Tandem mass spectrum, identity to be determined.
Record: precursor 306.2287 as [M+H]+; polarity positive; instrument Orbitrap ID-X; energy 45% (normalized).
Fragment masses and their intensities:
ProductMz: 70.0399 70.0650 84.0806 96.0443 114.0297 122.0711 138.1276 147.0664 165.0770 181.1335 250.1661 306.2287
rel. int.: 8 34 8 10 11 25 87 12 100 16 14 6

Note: [M+H]+ assumed; M = 306.2287 - 1.0073 = 305.2214 Da.
The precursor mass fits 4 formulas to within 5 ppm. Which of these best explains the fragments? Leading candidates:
C16H27N5O -0.4 ppm, 97%
C16H35NS2 +1.1 ppm, 17%
C13H28FN5O2 -4.2 ppm, 42%
C16H27N5O is favoured by the fragmentation data (-0.4 ppm; RDBE 6).
Main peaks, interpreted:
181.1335 C10H17N2O+, loss of C6H11N3
165.0770 C7H9N4O+, loss of C9H19N
138.1276 C9H16N+, loss of C7H12N4O
122.0711 C6H8N3+, loss of C10H20N2O
70.0650 C4H8N+, loss of C12H20N4O
For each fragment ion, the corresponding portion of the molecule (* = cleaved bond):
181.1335 *C(=O)NC1CC(N2CCCCC2)C1
165.0770 *NC(=O)c1ncn(C(C)(C)C)n1
138.1276 *C1CC(N2CCCCC2)C1
122.0711 *c1ncn(C(C)(C)C)n1
Identified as C(=O)(NC1CC(N2CCCCC2)C1)c1ncn(C(C)(C)C)n1 (molecular formula C16H27N5O).
The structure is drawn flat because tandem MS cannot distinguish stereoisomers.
